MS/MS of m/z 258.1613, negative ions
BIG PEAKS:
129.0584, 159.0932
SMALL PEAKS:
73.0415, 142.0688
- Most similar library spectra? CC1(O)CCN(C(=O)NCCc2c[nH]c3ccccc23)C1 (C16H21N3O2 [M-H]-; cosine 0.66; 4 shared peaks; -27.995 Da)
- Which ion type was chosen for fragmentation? [M-H]-
- Candidate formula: C15H21N3O
- Annotate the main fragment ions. 159.0932 C10H11N2-; 129.0584 C9H7N-
- functional_groups: urea; benzene ring; indole
- Structure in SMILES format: C(Cc1cccc2[nH]ccc12)NC(=O)NCC(C)C
- Assigned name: 1-[2-(1H-indol-4-yl)ethyl]-3-(2-methylpropyl)urea
- Instrument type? Bruker timsTOF Pro 2
- Energy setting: 40 eV
- CCS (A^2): 160.4
